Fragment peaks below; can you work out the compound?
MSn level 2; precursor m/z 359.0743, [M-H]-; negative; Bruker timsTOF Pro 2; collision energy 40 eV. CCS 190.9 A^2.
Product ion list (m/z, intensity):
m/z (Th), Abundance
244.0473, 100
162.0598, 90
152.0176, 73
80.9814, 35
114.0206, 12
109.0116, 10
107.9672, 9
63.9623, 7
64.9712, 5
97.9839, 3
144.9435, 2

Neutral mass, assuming [M-H]-: 359.0743 + 1.0073 = 360.0816 Da.
Searched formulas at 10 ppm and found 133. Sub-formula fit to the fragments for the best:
C12H14F2N6O3S -0.1 ppm, 99%
C14H20N2O5S2 +0.6 ppm, 100%
C13H18FN4O3PS -1.5 ppm, 99%
C16H17N4O2PS +1.6 ppm, 99%
C14H18ClFN4O2S -2.0 ppm, 99%
Result: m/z 144.9435 explained (C4HO2S2-, C14H20N2O5S2); not explained (C12H14F2N6O3S).
Formula C14H20N2O5S2 matches the most product ion signal (+0.6 ppm, 6 rings plus double bonds).
Taking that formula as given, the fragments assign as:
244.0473 C10H14NO2S2-, loss of C4H5NO3
162.0598 C6H12NO2S-, loss of C8H7NO3S
152.0176 C7H6NOS-, loss of C7H13NO4S
114.0206 C4H4NO3-, loss of C10H15NO2S2
107.9672 C5OS-, loss of C9H19N2O4S
80.9814 C4HS-, loss of C10H18N2O5S
64.9712 HO2S-, loss of C14H18N2O3S
63.9623 O2S-, loss of C14H19N2O3S
The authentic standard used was (2S)-2-({5-[(4-methylpiperidin-1-yl)sulfonyl]thiophen-2-yl}formamido)propanoic acid, C14H20N2O5S2, SMILES CC1CCN(S(=O)(=O)c2ccc(C(=O)NC(C)C(=O)O)s2)CC1.
